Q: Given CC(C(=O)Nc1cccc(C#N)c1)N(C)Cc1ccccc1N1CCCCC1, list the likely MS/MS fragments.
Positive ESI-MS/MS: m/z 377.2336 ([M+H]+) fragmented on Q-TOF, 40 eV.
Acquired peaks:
174.129	999	C12H16N+
146.097	102	C10H12N+
118.066	32	C8H8N+
Ion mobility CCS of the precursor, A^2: 193.9
